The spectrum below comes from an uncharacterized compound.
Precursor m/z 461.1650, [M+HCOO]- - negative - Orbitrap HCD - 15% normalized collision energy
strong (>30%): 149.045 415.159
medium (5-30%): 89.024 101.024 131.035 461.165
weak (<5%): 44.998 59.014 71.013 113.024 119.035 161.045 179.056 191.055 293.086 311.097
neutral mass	416.1682
precursor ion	C20H29O12-
fragments	415.159 C19H27O10-, 149.045 C5H9O5-, 89.024 C3H5O3-
neutral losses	CH2O2 (formic acid from the adduct) to 415.159
diagnostic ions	113.024 = hexuronic-acid or hexose ring fragment
formula	C19H28O10
rdbe	6
class	Organic oxygen compounds > Organooxygen compounds > Carbohydrates and carbohydrate conjugates
groups	alcohol; glycoside; benzene ring
smiles	OCC1OC(OCCc2ccccc2)C(OC2OCC(O)C(O)C2O)C(O)C1O
